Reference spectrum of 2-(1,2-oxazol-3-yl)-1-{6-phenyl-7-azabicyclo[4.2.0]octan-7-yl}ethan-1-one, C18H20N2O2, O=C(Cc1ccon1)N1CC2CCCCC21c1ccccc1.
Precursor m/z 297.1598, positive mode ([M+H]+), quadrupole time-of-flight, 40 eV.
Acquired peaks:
#ProductMz  Int.  ion
171.1174  8  C13H15+
143.0860  19  C11H11+
139.0505  5  C6H7N2O2+
129.0702  100  C10H9+
128.0623  12  C10H8+
127.0530  6  C10H7+
117.0703  22  C9H9+
115.0545  8  C9H7+
110.0238  87  C5H4NO2+
105.0703  8  C8H9+
91.0542  60  C7H7+
82.0286  23  C4H4NO+
Ion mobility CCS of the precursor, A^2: 165.1
